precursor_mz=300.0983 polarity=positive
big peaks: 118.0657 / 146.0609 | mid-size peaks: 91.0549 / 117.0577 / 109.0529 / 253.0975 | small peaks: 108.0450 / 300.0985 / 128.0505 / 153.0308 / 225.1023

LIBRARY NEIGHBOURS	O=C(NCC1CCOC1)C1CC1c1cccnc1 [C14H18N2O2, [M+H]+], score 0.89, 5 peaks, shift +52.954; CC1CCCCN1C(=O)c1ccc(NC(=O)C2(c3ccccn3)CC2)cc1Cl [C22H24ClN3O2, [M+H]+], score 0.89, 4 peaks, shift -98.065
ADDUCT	[M+H]+
NEUTRAL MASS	299.0906
CANDIDATE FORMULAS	C15H13N3O4 (+1.4 ppm), C18H12F3N (-3.9 ppm), C15H13F4NO (-7.7 ppm), C14H16F2NO2P (+7.9 ppm), C10H19F2N3OS2 (-9.2 ppm); 40 CHNOPSFCl formulas within 10 ppm
FORMULA	C15H13N3O4
GROUPS	amide, phenol, nitro, benzene ring, pyridine
SMILES	O=C(Nc1ccc(O)c([N+](=O)[O-])c1)C1CC1c1cccnc1
NAME	N-(4-hydroxy-3-nitrophenyl)-2-(pyridin-3-yl)cyclopropane-1-carboxamide
INSTRUMENT	Bruker timsTOF Pro 2
COLLISION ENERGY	40 eV
CCS	168.8
